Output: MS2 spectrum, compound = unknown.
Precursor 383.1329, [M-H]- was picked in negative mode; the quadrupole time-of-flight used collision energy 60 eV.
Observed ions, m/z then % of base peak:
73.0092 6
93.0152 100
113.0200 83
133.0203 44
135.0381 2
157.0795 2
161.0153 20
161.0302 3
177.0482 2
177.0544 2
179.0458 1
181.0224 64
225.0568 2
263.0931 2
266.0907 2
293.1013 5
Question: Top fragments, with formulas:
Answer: 181.0224 C8H3F2N2O-, 161.0153 C8H2FN2O-, 133.0203 C7H2FN2-, 113.0200 C6H3F2-
Question: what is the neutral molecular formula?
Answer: C20H18F2N4O2
Question: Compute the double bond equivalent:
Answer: 13
Question: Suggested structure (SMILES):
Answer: O=C(C)Nc1cccc2c1CCN(Cc1noc(-c3ccc(F)cc3F)n1)C2
